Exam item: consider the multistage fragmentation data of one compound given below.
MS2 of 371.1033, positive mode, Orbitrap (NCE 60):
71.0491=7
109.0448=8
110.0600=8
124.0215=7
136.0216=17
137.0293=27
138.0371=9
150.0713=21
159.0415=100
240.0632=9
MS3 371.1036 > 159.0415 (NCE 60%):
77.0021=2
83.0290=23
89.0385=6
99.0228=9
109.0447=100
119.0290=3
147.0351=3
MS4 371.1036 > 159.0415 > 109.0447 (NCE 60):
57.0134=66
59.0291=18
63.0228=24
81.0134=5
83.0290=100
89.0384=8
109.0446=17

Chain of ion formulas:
C17H18F3N2O2S+ -(C9H12N2O2S)-> C8H6F3+ -(CF2)-> C7H6F+
adduct	[M+H]+
formula	C17H17F3N2O2S
smiles	CN(Cc1ccccc1C(F)(F)F)C(=O)c1cnc(C2CCCO2)s1
